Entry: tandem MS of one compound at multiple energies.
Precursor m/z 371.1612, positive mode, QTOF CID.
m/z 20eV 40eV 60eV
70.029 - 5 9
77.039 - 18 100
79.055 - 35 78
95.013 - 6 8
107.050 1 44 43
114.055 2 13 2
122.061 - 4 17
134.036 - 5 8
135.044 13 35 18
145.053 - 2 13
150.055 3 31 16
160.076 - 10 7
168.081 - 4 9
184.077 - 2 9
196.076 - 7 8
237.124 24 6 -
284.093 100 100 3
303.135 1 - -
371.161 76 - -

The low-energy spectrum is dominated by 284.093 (C16H14NO4+), the high-energy spectrum by 77.039 (C6H5+).
Which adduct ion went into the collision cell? [M+H]+. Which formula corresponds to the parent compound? C20H22N2O5. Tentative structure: COc1ccc(C(=O)N2CCOCC2)cc1NC(=O)C1CC1c1ccco1.
